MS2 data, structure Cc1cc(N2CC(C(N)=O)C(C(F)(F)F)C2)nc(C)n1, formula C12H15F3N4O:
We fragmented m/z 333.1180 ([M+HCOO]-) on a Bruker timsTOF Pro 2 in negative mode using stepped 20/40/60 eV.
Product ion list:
(92.0134 52)
(112.0198 77)
(122.0716 41)
(132.0265 18)
(227.0931 87)
(247.0994 52)
(267.1059 100)
CCS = 184.6
